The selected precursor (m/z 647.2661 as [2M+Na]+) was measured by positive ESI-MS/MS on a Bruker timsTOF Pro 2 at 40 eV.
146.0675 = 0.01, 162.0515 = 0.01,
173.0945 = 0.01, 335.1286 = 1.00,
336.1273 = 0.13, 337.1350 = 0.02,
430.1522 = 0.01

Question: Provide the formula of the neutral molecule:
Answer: C17H17FN4O
